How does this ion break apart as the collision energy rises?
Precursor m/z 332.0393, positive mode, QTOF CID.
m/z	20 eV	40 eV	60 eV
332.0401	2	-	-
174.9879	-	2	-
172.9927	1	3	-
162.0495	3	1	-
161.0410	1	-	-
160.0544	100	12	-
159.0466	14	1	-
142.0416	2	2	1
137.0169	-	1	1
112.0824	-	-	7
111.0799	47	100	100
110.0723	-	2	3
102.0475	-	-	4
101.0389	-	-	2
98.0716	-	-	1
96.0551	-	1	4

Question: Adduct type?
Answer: [M+H]+
Question: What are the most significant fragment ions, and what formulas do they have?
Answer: 160.0544 C5H10N3OS+, 159.0466 C5H9N3OS+
Question: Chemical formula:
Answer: C13H15Cl2N3OS
Question: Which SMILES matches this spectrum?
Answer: Cc1nnc(CS(=O)C(C)c2ccc(Cl)c(Cl)c2)n1C
